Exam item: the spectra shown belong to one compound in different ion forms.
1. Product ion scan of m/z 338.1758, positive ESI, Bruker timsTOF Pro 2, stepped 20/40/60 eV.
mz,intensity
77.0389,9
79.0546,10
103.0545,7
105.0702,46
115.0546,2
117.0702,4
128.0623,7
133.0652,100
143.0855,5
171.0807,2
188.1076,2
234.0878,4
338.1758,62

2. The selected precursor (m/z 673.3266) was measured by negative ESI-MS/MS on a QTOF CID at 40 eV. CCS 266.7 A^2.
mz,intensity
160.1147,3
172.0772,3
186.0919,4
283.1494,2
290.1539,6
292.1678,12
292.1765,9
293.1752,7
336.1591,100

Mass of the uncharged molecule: 337.1685 from 338.1758 as [M+H]+, 337.1669 from 673.3266 as [2M-H]-.
Formula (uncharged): C21H23NO3
Fragmentation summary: from the [2M-H]- precursor, 336.1591 C21H22NO3-; 292.1678 C20H22NO-; 290.1539 C20H20NO-; 186.0919 C12H12NO-; 172.0772 C11H10NO-
What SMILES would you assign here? Cc1ccc(C(=O)N2CCC(c3ccccc3C(=O)O)CC2)cc1C
So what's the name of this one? 2-[1-(3,4-dimethylbenzoyl)piperidin-4-yl]benzoic acid
